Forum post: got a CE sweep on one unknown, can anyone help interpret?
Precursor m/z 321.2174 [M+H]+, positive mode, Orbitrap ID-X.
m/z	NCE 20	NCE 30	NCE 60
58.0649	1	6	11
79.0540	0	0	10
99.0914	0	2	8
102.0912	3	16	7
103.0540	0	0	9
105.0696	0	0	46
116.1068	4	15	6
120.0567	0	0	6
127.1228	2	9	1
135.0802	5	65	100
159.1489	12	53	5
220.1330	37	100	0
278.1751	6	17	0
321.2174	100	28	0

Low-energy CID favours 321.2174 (C18H29N2O3+), whereas high-energy CID favours 135.0802 (C9H11O+).
FRAGMENTS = 278.1751 C16H24NO3+, 220.1330 C13H18NO2+, 159.1489 C8H19N2O+, 135.0802 C9H11O+, 116.1068 C6H14NO+, 105.0696 C8H9+, 102.0912 C5H12NO+, 79.0540 C6H7+
FORMULA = C18H28N2O3
SMILES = COCCN1CCCN(C(=O)C(C)c2cccc(OC)c2)CC1
NAME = 1-[4-(2-methoxyethyl)-1,4-diazepan-1-yl]-2-(3-methoxyphenyl)propan-1-one
